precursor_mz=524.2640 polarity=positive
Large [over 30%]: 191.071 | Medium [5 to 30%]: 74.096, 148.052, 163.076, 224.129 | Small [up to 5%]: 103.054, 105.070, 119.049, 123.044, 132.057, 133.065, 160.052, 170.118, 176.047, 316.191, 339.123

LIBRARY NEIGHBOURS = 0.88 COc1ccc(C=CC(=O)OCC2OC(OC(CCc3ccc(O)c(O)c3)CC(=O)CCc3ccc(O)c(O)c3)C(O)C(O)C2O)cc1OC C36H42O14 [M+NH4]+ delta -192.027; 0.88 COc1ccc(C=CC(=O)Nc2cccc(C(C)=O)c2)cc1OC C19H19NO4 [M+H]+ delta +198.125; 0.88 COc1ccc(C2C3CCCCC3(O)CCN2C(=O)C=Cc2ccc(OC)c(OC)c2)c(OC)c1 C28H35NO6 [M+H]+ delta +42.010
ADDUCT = [M+H]+
FORMULA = C30H37NO7
NAME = TML-6
SMILES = CCN(CC)C(=O)CC(C)(C(=O)C=Cc1ccc(OC)c(OC)c1)C(=O)C=Cc1ccc(OC)c(OC)c1
INSTRUMENT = Orbitrap ID-X
COLLISION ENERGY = NCE 15/20/60 merged
